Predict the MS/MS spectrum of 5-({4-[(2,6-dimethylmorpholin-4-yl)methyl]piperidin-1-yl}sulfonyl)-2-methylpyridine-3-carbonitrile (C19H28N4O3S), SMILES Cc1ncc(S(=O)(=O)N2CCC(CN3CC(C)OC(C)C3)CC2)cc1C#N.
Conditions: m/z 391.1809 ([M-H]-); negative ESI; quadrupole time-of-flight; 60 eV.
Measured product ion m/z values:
**over 30%** 116.038 [C7H4N2-]
**5 to 30%** 115.030 [C7H3N2-]; 132.033
**up to 5%** 179.999 [C7H4N2O2S-]
CCS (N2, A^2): 198.8
